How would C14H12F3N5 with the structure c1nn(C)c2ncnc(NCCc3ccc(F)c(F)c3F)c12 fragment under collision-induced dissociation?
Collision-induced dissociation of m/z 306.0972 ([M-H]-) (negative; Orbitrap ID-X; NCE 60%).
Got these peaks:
abundant, 30-100%:
224.0505; 223.0426; 145.0268
less abundant, 5-30%:
148.0626; 125.0206; 121.0517; 105.0143; 90.0095; 65.0140
low abundance, 0-5%:
198.0341
